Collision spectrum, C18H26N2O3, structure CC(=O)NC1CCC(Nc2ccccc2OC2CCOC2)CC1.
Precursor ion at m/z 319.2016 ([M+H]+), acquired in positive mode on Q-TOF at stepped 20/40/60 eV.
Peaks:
strong (>30%): 140.1074 319.2026
medium (5-30%): 79.0545 81.0701 98.0967 110.0604 162.0917 180.1024
weak (<5%): 71.0494 92.0498 120.0446 134.0603
